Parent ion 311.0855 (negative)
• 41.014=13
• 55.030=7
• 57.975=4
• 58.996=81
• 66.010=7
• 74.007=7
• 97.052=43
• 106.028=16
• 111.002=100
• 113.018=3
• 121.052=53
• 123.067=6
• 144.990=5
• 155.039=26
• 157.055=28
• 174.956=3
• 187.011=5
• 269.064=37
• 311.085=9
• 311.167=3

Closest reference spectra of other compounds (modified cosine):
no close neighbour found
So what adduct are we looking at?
[M-H]-
So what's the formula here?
C10H16N8S2
Ion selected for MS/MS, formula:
C10H15N8S2-
Major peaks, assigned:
269.064 C9H13N6S2-, 157.055 C5H9N4S-, 155.039 C5H7N4S-, 111.002 C4H3N2S-, 97.052 C3H5N4-, 66.010 C2N3-, 58.996 C2H3S-, 41.014 CHN2-
Putative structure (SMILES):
C(N)(N)=Nc1nc(CSCCNC(=NC)NC#N)cs1
Assigned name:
Tiotidine
Which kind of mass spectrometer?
Orbitrap ID-X, MSn scans merged into one pseudo-MS2
Which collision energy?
stepped or merged NCE 15/20/40/60
